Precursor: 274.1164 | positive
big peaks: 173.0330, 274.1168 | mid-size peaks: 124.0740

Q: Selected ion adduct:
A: [M+Na]+
Q: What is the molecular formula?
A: C12H17N3O3
Q: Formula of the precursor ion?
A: C12H17N3NaO3+
Q: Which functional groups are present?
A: urea, pyridine
Q: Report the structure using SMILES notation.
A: Cn1cccc(NC(=O)NCC2CCCO2)c1=O
Q: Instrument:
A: Bruker timsTOF Pro 2
Q: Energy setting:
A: 20/40/60 eV combined
Q: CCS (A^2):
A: 157.6
